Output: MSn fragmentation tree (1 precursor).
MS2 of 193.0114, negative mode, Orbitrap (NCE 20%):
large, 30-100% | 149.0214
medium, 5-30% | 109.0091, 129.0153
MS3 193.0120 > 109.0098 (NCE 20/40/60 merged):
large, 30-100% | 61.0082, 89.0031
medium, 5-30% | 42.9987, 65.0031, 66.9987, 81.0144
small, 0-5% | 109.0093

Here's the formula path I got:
C7H4F3O3- -(CH2F2O2)-> C6H2FO-
ADDUCT: [M-H]-
FORMULA: C7H5F3O3
SMILES: c1(C(F)(F)F)oc(C)cc1C(=O)O
